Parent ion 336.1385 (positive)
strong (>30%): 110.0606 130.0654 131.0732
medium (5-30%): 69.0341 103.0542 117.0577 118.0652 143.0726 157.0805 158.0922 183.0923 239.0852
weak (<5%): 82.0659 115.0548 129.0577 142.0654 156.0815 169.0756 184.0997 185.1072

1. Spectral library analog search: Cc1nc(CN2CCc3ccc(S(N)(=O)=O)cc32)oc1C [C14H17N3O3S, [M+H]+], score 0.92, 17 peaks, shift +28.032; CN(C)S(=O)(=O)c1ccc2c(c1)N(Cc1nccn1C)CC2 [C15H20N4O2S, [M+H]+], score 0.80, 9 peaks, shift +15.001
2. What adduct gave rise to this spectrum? [M+H]+
3. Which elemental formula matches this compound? C16H21N3O3S
4. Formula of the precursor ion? C16H22N3O3S+
5. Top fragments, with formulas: 131.0732 C9H9N+; 130.0654 C9H8N+; 110.0606 C6H8NO+
6. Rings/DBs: 8
7. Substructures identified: aniline nitrogen, sulfonamide, benzene ring
8. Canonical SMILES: CCNS(=O)(=O)c1ccc2c(c1)N(Cc1nc(C)c(C)o1)CC2
9. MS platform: Bruker timsTOF Pro 2
10. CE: 60 eV
11. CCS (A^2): 175.0
